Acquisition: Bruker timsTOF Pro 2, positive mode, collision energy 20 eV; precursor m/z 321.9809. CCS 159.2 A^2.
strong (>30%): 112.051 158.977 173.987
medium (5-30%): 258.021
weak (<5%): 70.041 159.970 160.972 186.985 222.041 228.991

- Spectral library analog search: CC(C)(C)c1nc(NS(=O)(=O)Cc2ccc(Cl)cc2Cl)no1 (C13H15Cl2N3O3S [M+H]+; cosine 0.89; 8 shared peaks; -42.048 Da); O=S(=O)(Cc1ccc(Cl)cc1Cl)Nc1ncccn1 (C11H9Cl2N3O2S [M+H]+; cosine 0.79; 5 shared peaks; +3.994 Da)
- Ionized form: [M+H]+
- Formula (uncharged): C10H9Cl2N3O3S
- Which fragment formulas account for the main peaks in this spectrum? 158.977 C7H5Cl2+
- Best-matching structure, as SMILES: Cc1nc(NS(=O)(=O)Cc2ccc(Cl)cc2Cl)no1
